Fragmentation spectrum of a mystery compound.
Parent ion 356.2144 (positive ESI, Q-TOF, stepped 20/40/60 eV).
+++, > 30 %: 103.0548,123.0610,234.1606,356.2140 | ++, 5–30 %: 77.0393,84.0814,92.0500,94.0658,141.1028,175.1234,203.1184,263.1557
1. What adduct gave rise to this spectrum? [M+H]+
2. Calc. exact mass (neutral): 355.2060
3. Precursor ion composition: C21H27FN3O+
4. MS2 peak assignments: 234.1606 C13H20N3O+; 141.1028 C7H13N2O+; 123.0610 C8H8F+; 103.0548 C8H7+; 92.0500 C6H6N+
5. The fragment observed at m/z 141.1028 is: C7H13N2O+
6. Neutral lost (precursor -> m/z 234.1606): C8H7F
7. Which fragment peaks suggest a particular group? 84.0814 = tetrahydropyridinium (piperidine type)
8. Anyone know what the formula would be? C21H26FN3O
9. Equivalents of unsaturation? 10
10. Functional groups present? amide; tertiary amine; benzene ring; pyridine; piperidine; aryl fluoride
11. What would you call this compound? N-[1-(4-fluorophenyl)ethyl]-N-methyl-1-[(pyridin-3-yl)methyl]piperidine-3-carboxamide
12. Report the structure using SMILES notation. CC(c1ccc(F)cc1)N(C)C(=O)C1CCCN(Cc2cccnc2)C1
